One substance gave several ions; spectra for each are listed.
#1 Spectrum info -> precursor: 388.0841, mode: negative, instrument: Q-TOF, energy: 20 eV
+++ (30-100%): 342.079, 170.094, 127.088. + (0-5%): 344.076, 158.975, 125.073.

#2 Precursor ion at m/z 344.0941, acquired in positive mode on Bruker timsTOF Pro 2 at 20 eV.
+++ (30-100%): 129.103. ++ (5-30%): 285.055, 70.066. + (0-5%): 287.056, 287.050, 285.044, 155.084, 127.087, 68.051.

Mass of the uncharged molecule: 343.0859 from 388.0841 as [M+HCOO]-, 343.0868 from 344.0941 as [M+H]+.
{"formula": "C15H19Cl2N3O2", "fragments": "from the [M+HCOO]- precursor, 342.079 C15H18Cl2N3O2-, 170.094 C7H12N3O2-, 127.088 C6H11N2O-", "smiles": "CNC(=O)C1CCCN1C(=O)NCCc1cc(Cl)cc(Cl)c1"}
